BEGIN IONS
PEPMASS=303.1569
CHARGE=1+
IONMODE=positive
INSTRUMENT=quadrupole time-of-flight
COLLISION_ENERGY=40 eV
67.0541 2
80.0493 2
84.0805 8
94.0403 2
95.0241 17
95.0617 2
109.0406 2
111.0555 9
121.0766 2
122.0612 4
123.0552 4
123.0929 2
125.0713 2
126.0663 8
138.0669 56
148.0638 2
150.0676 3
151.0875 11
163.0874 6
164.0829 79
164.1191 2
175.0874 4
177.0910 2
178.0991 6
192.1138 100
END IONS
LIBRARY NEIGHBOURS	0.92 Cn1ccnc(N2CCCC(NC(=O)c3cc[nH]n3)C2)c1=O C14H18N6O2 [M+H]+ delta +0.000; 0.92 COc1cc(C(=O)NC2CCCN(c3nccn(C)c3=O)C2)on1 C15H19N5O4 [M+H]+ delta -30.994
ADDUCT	[M+K]+
CANDIDATE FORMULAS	C7H21FN10 (+1.0 ppm), C14H24N4O (-4.8 ppm), C14H29FOS (+5.4 ppm), C11H25FN4O2 (-9.1 ppm), C17H28S (+9.7 ppm); 6 CHNOPSFCl formulas within 10 ppm
FORMULA	C14H24N4O
FRAGMENTS	192.1138 C10H14N3O+, 164.0829 C8H15KN+, 138.0669 C6H8N3O+
SMILES	Cn1cc(C(=O)NCCNC2CCCCCC2)cn1
